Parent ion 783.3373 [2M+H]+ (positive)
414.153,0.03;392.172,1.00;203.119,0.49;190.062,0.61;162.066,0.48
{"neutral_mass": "391.1644", "formula": "C21H21N5O3", "smiles": "Cc1[nH]c2ccnn2c(=O)c1CC(=O)N1CCC(Oc2cccc(C#N)c2)CC1", "name": "3-{[1-(2-{5-methyl-7-oxo-4H,7H-pyrazolo[1,5-a]pyrimidin-6-yl}acetyl)piperidin-4-yl]oxy}benzonitrile", "instrument": "Bruker timsTOF Pro 2", "collision_energy": "20/40/60 eV combined", "ccs": "262.3"}
